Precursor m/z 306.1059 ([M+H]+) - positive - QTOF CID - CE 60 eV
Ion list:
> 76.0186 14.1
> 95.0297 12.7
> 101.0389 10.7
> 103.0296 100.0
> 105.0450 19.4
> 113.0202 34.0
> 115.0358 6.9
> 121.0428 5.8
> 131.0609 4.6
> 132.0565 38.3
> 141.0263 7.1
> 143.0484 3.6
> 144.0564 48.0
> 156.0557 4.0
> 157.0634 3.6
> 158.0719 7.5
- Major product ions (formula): 113.0202 C6H3F2+, 105.0450 C6H5N2+, 103.0296 C6H3N2+
- Give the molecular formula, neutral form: C15H13F2N3O2
- Calculate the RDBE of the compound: 10
- Predicted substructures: alcohol, nitrile, benzene ring, pyridine, aryl fluoride
- Inferred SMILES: N#Cc1ccc(NCC(O)COc2ccc(F)c(F)c2)nc1
- Compound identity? 6-{[3-(3,4-difluorophenoxy)-2-hydroxypropyl]amino}pyridine-3-carbonitrile
